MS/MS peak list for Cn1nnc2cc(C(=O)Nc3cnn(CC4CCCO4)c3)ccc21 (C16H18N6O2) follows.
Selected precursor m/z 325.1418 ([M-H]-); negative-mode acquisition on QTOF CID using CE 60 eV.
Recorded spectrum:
**high (> 30 %)** 89.0272 [C6H3N-]	108.0205 [C4H2N3O-]
**mid (5–30 %)** 88.0191 [C6H2N-]	117.0219
**low (≤ 5 %)** 104.0504 [C7H6N-]	182.0362
CCS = 187.5
